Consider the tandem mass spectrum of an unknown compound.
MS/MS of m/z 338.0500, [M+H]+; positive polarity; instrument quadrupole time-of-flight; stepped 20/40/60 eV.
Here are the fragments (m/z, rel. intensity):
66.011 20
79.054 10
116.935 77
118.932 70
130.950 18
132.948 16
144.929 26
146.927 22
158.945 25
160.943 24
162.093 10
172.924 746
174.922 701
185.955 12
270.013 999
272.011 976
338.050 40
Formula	C14H16BrN3O2
Smiles	O=C(c1ccc(Br)o1)N1CCCCC1Cn1cccn1
